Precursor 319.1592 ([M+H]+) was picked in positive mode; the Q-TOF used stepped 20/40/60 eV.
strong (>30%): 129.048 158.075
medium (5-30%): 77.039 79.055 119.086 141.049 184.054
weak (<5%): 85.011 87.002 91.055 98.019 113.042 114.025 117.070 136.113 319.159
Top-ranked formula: C16H22N4OS
Annotated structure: Cc1ccccc1CCNC(=O)NCc1nnc(C(C)C)s1
